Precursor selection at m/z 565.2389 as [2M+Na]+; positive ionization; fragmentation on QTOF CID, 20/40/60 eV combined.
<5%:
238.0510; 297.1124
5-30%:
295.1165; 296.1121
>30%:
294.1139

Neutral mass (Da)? 271.1242. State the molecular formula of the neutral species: C13H21NO3S. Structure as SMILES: CCOc1ccc(S(=O)(=O)NC(C)(C)C)cc1C.
